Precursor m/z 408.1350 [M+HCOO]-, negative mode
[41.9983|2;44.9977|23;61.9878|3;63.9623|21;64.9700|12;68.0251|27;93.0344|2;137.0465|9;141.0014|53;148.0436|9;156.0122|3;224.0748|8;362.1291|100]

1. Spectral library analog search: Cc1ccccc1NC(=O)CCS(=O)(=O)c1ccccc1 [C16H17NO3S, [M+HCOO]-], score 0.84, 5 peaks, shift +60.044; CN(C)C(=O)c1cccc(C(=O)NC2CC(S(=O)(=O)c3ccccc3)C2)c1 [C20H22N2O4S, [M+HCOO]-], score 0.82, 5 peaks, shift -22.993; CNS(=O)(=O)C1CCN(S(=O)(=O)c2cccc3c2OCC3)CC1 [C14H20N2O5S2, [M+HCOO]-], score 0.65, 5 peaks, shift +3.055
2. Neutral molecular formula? C16H21N5O3S
3. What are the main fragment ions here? 362.1291 C16H20N5O3S-; 141.0014 C6H5O2S-; 68.0251 C2H2N3-; 64.9700 HO2S-; 63.9623 O2S-
4. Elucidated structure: O=C(NCCn1cncn1)c1ccccc1S(=O)(=O)N1CCCCC1
5. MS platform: Orbitrap ID-X, MSn scans merged into one pseudo-MS2
6. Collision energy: NCE 15/20/40/60 merged
